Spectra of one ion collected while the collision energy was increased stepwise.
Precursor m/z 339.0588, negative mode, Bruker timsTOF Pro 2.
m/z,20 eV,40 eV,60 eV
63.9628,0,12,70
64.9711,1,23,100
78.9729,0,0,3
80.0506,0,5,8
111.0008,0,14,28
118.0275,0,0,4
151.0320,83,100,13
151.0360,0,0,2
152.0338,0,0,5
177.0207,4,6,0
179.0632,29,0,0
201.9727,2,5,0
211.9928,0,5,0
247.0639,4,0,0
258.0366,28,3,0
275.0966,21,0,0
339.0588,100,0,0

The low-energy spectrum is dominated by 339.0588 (C15H16ClN2O3S-), the high-energy spectrum by 64.9711 (HO2S-).
ADDUCT	[M-H]-
FORMULA	C15H17ClN2O3S
SMILES	O=S(=O)(Cc1ccon1)NC(c1ccc(Cl)cc1)C1CCC1
